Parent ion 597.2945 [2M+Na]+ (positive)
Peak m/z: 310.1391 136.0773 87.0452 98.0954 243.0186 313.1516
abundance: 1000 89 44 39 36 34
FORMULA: C17H21NO3
PRECURSOR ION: C34H42N2NaO6+
SMILES: CC1CCN(C(=O)CCc2ccco2)C(c2ccco2)C1
INSTRUMENT: Bruker timsTOF Pro 2
COLLISION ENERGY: 60 eV
CCS: 232.1
